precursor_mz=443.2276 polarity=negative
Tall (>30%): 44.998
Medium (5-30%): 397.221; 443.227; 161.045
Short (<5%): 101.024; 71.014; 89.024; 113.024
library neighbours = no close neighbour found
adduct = [M+HCOO]-
formula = C21H34O7
fragments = 397.221 C21H33O7-, 161.045 C6H9O5-, 44.998 CHO2-
class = Terpene glycosides
groups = ketone; alcohol; glycoside
smiles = CC(C)C1C(=O)CC(C)C2CC(OC3OC(CO)C(O)C(O)C3O)C(C)=CC21
instrument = Orbitrap ID-X
collision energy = NCE 20
